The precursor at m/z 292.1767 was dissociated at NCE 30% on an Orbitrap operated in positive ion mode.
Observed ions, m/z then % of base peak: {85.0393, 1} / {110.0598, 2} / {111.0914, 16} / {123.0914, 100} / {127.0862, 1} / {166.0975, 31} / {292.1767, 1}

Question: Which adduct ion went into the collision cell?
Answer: [M+H]+
Question: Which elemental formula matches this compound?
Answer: C14H21N5O2
Question: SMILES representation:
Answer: CCc1onc(C)c1NC(=O)NCc1c(C)nn(C)c1C
